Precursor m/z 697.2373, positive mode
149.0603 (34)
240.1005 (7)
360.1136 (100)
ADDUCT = [2M+Na]+
NEUTRAL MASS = 337.1238
FORMULA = C16H17F2N3O3
FRAGMENTS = 149.0603 C9H9O2+
NAME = N-{1-[5-(difluoromethyl)-1,2,4-oxadiazol-3-yl]cyclobutyl}-2-methoxy-4-methylbenzamide
SMILES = COc1cc(C)ccc1C(=O)NC1(c2noc(C(F)F)n2)CCC1
INSTRUMENT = Bruker timsTOF Pro 2
COLLISION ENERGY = stepped 20/40/60 eV
CCS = 255.7
